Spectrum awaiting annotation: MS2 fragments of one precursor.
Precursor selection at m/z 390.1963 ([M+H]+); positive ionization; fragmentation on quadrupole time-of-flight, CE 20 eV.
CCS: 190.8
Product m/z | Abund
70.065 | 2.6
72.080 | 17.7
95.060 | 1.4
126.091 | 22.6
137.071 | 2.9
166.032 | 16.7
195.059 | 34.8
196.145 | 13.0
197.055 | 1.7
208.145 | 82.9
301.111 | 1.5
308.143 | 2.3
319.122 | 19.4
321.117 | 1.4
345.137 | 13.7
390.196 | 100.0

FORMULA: C19H27N5O2S
SMILES: CCN1CCOC(CNC(=O)c2ncccc2CSC)C1c1cnn(C)c1
